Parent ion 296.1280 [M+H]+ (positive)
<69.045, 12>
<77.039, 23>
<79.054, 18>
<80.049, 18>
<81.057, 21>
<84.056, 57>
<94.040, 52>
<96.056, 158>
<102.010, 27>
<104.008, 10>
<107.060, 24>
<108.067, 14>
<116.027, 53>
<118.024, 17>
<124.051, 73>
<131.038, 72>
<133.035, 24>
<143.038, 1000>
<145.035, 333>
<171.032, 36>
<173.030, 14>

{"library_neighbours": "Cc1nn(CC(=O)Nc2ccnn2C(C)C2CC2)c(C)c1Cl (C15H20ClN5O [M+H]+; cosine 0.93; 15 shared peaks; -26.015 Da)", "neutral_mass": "295.1200", "formula": "C13H18ClN5O", "fragments": "143.038 C6H8ClN2+, 131.038 C5H8ClN2+, 124.051 C5H6N3O+, 96.056 C4H6N3+, 84.056 C3H6N3+", "rdbe": "7", "groups": "amide, pyrazole, aryl chloride", "smiles": "Cc1nn(CC(=O)Nc2ccnn2C(C)C)c(C)c1Cl", "instrument": "Bruker timsTOF Pro 2", "collision_energy": "40 eV", "ccs": "168.0"}
